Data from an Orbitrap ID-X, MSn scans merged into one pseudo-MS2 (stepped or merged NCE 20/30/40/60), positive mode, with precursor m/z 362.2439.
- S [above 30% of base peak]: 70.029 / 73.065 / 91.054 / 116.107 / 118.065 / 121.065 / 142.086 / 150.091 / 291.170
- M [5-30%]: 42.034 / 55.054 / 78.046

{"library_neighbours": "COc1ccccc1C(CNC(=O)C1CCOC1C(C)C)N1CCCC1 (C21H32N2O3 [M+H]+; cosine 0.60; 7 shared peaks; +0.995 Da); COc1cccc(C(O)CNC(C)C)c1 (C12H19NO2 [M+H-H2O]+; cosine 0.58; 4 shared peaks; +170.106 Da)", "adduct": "[M+H]+", "candidate_formulas": "C20H31N3O3 (+0.2 ppm), C13H31N9OS (-1.7 ppm), C14H32N7O2P (+3.1 ppm), C19H36ClNO3 (-4.8 ppm); 11 CHNOPSFCl formulas within 5 ppm", "formula": "C20H31N3O3", "precursor_ion": "C20H32N3O3+", "fragments": "291.170 C16H23N2O3+, 150.091 C9H12NO+, 118.065 C8H8N+, 116.107 C6H14NO+, 70.029 C3H4NO+", "smiles": "COc1ccc(C(CNC(=O)N2CCOC(C)(C)C2)N2CCCC2)cc1"}
